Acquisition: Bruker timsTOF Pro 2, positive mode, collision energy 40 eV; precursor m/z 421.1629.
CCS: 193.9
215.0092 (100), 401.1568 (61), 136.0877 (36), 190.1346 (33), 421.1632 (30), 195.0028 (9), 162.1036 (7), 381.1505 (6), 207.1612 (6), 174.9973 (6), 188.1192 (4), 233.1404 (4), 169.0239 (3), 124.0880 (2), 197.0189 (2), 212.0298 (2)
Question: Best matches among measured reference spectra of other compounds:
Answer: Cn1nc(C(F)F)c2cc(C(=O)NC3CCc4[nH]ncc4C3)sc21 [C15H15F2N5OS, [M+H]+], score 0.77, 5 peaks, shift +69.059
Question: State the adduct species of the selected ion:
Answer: [M+H]+
Question: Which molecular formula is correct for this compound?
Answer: C19H22F2N6OS
Question: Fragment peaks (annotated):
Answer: 401.1568 C19H22FN6OS+, 215.0092 C8H5F2N2OS+, 195.0028 C8H4FN2OS+
Question: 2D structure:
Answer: CCc1cc(N2CCC(NC(=O)c3cc4c(C(F)F)nn(C)c4s3)CC2)ncn1
